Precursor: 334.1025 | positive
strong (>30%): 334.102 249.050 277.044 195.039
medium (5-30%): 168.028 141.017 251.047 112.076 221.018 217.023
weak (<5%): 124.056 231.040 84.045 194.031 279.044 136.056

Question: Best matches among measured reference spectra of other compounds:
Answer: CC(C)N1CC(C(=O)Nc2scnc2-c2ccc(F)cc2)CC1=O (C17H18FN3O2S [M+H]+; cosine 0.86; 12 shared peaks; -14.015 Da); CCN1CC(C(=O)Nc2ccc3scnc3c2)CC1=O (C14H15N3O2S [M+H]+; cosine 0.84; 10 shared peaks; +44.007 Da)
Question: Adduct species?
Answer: [M+H]+
Question: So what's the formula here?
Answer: C16H16FN3O2S
Question: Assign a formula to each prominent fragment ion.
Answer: 277.044 C13H10FN2O2S+, 249.050 C12H10FN2OS+, 195.039 C9H8FN2S+
Question: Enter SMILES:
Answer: CCN1CC(C(=O)Nc2scnc2-c2ccc(F)cc2)CC1=O
Question: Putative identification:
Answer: 1-ethyl-N-[4-(4-fluorophenyl)-1,3-thiazol-5-yl]-5-oxopyrrolidine-3-carboxamide
Question: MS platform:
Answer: Bruker timsTOF Pro 2
Question: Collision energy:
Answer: stepped 20/40/60 eV
Question: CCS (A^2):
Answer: 171.8
